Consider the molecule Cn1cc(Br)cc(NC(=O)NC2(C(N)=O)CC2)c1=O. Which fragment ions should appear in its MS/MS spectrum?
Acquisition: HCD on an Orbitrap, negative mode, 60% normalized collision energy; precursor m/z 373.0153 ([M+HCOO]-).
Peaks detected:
# large, >30%
125.035 [C5H5N2O2-], 78.918 [Br-], 41.998 [CNO-]
# medium, 5-30%
82.029 [C4H4NO-], 44.998
# small, <5%
52.019 [C3H2N-]
